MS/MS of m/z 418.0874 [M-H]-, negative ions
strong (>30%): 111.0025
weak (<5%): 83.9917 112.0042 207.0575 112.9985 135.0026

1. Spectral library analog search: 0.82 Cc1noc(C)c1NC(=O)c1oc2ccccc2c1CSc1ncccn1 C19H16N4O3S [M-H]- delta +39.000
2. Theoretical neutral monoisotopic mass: 419.0940
3. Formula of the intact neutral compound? C22H17N3O4S
4. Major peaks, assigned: 111.0025 C4H3N2S-
5. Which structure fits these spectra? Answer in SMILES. COC(=O)c1cccc(NC(=O)c2oc3ccccc3c2CSc2ncccn2)c1
6. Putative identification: methyl 3-{3-[(pyrimidin-2-ylsulfanyl)methyl]-1-benzofuran-2-amido}benzoate
7. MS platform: Bruker timsTOF Pro 2
8. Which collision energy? 60 eV
9. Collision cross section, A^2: 203.9
